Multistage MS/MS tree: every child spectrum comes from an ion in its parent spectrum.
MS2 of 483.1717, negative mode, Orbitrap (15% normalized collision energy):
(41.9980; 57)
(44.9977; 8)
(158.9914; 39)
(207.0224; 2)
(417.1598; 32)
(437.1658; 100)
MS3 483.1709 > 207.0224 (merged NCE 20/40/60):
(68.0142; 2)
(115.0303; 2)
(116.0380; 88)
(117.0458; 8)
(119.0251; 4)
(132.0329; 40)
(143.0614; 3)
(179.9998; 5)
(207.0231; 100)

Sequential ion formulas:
C21H28FN4O6S- -(C12H21FN2O4)-> C9H7N2O2S-
adduct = [M+HCOO]-
formula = C20H27FN4O4S
smiles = CC1CCCN(CCCNC(=O)c2nc(CCS(=O)(=O)c3ccc(F)cc3)no2)C1
name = 3-[2-(4-FLUOROBENZENESULFONYL)ETHYL]-N-[3-(3-METHYLPIPERIDIN-1-YL)PROPYL]-1,2,4-OXADIAZOLE-5-CARBOXAMIDE
